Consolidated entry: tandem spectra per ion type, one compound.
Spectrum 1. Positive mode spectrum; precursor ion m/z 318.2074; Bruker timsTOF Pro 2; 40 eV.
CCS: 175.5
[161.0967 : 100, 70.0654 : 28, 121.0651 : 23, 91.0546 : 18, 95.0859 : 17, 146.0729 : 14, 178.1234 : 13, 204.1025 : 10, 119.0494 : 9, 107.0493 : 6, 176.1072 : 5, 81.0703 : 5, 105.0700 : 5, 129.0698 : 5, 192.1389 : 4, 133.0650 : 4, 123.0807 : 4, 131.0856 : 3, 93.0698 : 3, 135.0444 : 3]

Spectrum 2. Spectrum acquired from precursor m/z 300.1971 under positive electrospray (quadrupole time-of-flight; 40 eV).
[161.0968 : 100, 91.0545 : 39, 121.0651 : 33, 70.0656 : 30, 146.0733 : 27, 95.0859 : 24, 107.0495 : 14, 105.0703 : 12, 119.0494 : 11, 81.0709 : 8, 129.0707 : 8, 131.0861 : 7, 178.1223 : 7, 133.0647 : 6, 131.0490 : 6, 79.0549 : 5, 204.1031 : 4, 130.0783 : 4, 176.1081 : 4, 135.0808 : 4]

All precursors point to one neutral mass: 317.2001 from 318.2074 as [M+H]+; 317.2004 from 300.1971 as [M+H-H2O]+.
Which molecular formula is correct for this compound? C19H27NO3. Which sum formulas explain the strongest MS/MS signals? from the [M+H]+ precursor, 161.0967 C11H13O+; 121.0651 C8H9O+; 95.0859 C7H11+; 91.0546 C7H7+; 70.0654 C4H8N+. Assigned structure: COc1ccccc1C1CCCN1C(=O)CC1(O)CCCCC1.
